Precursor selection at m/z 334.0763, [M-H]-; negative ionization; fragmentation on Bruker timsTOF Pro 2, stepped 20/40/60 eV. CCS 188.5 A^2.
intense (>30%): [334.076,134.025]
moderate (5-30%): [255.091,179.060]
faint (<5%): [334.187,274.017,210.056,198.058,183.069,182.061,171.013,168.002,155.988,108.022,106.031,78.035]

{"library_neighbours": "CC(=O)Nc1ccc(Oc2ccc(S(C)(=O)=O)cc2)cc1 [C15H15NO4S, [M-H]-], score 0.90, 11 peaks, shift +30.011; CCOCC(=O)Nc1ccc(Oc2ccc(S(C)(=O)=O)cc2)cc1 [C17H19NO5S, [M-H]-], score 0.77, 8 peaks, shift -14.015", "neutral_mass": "335.0827", "formula": "C16H17NO5S", "rdbe": "9", "smiles": "COCC(=O)Nc1ccc(Oc2ccc(S(C)(=O)=O)cc2)cc1"}
